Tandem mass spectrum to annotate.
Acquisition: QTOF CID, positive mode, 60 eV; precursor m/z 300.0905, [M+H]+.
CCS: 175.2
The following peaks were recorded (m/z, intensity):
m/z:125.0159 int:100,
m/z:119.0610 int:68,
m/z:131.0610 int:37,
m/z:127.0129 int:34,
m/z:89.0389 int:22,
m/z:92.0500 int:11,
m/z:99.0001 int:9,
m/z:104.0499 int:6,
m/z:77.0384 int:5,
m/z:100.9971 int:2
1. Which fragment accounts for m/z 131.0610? C8H7N2+
2. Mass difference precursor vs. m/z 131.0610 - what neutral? C8H8ClNO
3. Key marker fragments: 125.0159 = chlorobenzyl, 77.0384 = phenyl
4. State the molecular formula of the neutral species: C16H14ClN3O
5. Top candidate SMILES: O=C(Cn1cnc2ccccc21)NCc1ccc(Cl)cc1
